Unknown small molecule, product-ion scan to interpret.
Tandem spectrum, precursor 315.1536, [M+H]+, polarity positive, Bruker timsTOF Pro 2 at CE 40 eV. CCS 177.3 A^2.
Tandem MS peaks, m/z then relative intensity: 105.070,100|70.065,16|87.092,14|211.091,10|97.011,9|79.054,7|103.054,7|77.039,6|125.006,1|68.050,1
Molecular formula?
C18H22N2OS
Resolved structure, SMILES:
c1ccc(CC(=O)NC2CCN(C(C)c3ccccc3)C2)s1
